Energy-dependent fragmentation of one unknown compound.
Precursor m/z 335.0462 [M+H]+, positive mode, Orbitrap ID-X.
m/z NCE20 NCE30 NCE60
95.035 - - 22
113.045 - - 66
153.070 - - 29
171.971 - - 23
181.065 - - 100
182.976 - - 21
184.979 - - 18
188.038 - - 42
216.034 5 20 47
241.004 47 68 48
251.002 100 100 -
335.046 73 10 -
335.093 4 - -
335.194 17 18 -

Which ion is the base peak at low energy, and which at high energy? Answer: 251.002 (C13H9Cl2O+) and 181.065 (C13H9O+), respectively.
{"fragments": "251.002 C13H9Cl2O+, 241.004 C9H7Cl2N4+, 188.038 C12H9Cl+, 182.976 C9H5Cl2+, 181.065 C13H9O+, 171.971 C7H4Cl2N+, 95.035 C3H3N4+", "formula": "C15H12Cl2N4O", "smiles": "Clc1ccc(C2CC(c3ccco3)n3ncnc3N2)cc1Cl"}
